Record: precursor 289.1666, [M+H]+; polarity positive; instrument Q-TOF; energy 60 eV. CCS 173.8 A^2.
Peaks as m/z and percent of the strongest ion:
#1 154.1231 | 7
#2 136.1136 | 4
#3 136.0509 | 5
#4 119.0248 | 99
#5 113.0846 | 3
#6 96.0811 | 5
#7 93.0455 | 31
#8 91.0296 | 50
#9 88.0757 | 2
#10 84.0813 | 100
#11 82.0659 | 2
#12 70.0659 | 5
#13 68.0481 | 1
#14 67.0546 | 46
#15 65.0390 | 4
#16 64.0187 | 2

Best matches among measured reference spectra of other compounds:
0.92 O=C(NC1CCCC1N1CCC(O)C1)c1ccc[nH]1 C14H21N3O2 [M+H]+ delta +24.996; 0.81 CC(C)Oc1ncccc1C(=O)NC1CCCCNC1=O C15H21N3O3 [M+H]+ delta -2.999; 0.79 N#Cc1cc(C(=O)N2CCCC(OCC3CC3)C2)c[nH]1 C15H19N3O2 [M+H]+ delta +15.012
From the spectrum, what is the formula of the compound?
C15H20N4O2
Main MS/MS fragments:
119.0248 C6H3N2O+, 93.0455 C5H5N2+, 91.0296 C5H3N2+, 84.0813 C5H10N+, 67.0546 C5H7+
Structurally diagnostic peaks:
70.0659 = pyrrolinium (proline/pyrrolidine immonium)
Functional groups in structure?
amide; alcohol; tertiary amine; nitrile; pyrrolidine
Which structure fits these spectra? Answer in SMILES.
N#Cc1ccc(C(=O)NC2CCCC2N2CCC(O)C2)[nH]1
